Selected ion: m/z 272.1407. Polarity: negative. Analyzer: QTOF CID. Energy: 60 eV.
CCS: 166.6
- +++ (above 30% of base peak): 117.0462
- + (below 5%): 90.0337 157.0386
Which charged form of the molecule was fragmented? [M-H]-
Which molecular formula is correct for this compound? C15H19N3O2
Precursor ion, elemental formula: C15H18N3O2-
Calc. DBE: 8
Connectivity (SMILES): N#Cc1ccc(NC(=O)CCN2CCCC2CO)cc1
